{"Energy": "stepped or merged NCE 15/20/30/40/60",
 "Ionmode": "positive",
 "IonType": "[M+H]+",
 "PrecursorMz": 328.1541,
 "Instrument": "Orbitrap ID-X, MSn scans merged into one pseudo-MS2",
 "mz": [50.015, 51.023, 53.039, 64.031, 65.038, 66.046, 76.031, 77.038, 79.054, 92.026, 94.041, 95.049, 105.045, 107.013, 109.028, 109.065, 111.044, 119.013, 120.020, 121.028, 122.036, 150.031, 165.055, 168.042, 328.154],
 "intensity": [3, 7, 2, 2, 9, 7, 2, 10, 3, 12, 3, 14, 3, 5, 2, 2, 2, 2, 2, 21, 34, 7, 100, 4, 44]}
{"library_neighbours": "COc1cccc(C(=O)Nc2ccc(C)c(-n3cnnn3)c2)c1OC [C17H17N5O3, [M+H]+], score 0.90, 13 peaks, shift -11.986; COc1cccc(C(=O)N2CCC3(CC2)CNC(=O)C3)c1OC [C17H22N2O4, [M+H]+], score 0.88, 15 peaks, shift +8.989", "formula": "C19H21NO4", "precursor_ion": "C19H22NO4+", "fragments": "165.055 C9H9O3+, 122.036 C7H6O2+, 121.028 C7H5O2+", "smiles": "COc1cccc(C(=O)NCC2Cc3ccccc3CO2)c1OC", "name": "N-(isochroman-3-ylmethyl)-2,3-dimethoxybenzamide"}
